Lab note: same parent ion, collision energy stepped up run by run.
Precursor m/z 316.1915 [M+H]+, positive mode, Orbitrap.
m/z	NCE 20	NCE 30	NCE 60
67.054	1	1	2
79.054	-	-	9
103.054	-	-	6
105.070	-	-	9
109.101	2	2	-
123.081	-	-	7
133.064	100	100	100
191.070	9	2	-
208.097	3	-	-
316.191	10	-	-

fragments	133.064 C9H9O+
formula	C19H25NO3
smiles	O=C(COC(=O)c1ccc(CC)cc1)NCCC1=CCCCC1
